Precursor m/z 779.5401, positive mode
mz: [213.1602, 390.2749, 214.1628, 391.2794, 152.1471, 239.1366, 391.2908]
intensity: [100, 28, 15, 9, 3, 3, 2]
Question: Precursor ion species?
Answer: [2M+H]+
Question: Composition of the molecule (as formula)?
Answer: C22H35N3O3
Question: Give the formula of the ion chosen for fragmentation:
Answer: C44H71N6O6+
Question: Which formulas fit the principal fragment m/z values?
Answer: 390.2749 C22H36N3O3+, 213.1602 C11H21N2O2+
Question: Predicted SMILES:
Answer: O=C(NCCC(=O)N1CCC2(CCCOC2)C1)NC12CC3CC(CC(C3)C1)C2
Question: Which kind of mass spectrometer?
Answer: Bruker timsTOF Pro 2
Question: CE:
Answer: 20/40/60 eV combined
Question: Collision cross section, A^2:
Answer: 288.3
